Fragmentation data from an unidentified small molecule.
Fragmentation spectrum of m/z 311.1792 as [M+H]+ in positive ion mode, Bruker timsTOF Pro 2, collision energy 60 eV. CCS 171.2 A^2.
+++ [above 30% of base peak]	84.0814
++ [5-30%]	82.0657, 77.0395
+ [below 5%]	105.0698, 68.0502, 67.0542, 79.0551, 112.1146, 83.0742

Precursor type [M+H]+; M(neutral) = 311.1792 - 1.0073 = 310.1719 Da.
25 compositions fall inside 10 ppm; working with C16H26N2O2S (+1.4 ppm; RDBE 5).
Can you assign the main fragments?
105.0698 C8H9+, loss of C8H18N2O2S
84.0814 C5H10N+, loss of C11H17NO2S; tetrahydropyridinium (piperidine type)
82.0657 C5H8N+, loss of C11H19NO2S
77.0395 C6H5+, loss of C10H22N2O2S; phenyl
Answer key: 2-ethyl-N-(piperidin-4-yl)-N-propylbenzene-1-sulfonamide (C16H26N2O2S); SMILES CCCN(C1CCNCC1)S(=O)(=O)c1ccccc1CC
